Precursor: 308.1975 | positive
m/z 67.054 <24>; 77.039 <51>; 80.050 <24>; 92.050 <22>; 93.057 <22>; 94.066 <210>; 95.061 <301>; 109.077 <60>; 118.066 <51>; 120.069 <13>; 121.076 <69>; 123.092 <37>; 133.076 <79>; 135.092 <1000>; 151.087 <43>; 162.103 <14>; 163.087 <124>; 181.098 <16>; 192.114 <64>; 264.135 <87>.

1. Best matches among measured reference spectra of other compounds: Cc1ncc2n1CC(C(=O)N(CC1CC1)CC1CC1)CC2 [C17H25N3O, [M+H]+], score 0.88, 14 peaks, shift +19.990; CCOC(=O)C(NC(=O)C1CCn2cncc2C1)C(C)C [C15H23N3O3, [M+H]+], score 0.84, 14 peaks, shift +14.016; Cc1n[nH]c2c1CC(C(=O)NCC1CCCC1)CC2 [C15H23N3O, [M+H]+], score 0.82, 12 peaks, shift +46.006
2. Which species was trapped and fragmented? [M+H]+
3. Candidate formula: C16H25N3O3
4. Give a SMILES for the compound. C(C)C(CC)(CNC(=O)C1CCc2cnc(C)n2C1)C(=O)O
5. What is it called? 2-ethyl-2-[({3-methyl-5H,6H,7H,8H-imidazo[1,5-a]pyridin-6-yl}formamido)methyl]butanoic acid
6. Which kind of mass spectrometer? Bruker timsTOF Pro 2
7. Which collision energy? 60 eV
8. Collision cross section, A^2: 176.6
